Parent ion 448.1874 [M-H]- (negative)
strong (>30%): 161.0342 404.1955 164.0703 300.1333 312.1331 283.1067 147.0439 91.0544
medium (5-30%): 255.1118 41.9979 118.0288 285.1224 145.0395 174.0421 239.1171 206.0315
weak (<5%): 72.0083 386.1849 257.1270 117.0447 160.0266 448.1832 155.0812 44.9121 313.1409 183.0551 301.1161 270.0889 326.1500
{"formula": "C25H27N3O5", "precursor_ion": "C25H26N3O5-", "fragments": "404.1955 C24H26N3O3-; 312.1331 C17H18N3O3-; 300.1333 C16H18N3O3-; 283.1067 C16H15N2O3-; 255.1118 C15H15N2O2-; 164.0703 C9H10NO2-; 161.0342 C8H5N2O2-; 91.0544 C7H7-", "groups": "carboxylic acid, amide, benzene ring, pyrimidine", "smiles": "O=C(NC(Cc1ccccc1)C(=O)O)C1CCC(Cn2c(=O)[nH]c3ccccc3c2=O)CC1", "instrument": "Orbitrap ID-X", "collision_energy": "45% (normalized)"}
